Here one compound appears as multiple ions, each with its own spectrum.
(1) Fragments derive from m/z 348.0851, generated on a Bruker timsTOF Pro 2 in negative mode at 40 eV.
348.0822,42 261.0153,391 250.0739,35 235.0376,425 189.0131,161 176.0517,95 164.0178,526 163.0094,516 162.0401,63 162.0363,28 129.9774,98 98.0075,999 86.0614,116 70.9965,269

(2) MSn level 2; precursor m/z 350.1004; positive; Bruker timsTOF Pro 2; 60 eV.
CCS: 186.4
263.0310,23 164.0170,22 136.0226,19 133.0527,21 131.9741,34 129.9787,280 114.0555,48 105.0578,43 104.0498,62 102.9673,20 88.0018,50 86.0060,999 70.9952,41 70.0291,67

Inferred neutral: 349.0924 from 348.0851 as [M-H]-, 349.0931 from 350.1004 as [M+H]+
Formula: C16H19N3O2S2
Fragments: from the [M+H]+ precursor, 129.9787 C4H4NS2+, 114.0555 C5H8NO2+, 104.0498 C7H6N+, 86.0060 C3H4NS+, 70.0291 C3H4NO+
Smiles: Cc1csc(Sc2ccc(NC(=O)N3CCOCC3)c(C)c2)n1
